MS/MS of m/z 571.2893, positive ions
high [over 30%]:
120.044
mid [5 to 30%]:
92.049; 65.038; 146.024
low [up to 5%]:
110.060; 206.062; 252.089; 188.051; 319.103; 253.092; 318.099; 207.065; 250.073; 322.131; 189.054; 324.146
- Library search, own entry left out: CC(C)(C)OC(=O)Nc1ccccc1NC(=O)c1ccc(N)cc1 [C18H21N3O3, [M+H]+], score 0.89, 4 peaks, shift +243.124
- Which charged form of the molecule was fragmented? [M+H]+
- What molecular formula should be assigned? C29H34N10O3
- Which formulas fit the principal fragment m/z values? 252.089 C13H10N5O+; 146.024 C8H4NO2+; 120.044 C7H6NO+; 110.060 C6H8NO+; 92.049 C6H6N+; 65.038 C5H5+
- Into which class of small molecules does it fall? Benzenoids > Benzene and substituted derivatives > N-phenylureas
- Groups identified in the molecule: amide, tertiary amine, urea, benzene ring, piperazine, morpholine, pyrimidine
- Please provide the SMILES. CCn1nnc2c(N3CCOCC3)nc(-c3ccc(NC(=O)Nc4ccc(C(=O)N5CCN(C)CC5)cc4)cc3)nc21
- Instrument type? Orbitrap ID-X
- Which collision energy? NCE 60%
